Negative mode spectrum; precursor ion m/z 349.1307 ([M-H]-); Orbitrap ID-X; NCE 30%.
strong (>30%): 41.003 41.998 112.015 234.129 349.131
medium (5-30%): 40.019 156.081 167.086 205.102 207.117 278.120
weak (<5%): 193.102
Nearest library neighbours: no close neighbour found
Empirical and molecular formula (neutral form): C19H18N4O3
Give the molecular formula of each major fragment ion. 112.015 C3H2N3O2-, 41.998 CNO-, 41.003 C2HO-
Molecular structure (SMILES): O=C(NCCC(c1ccccc1)c1ccccc1)c1n[nH]c(=O)[nH]c1=O
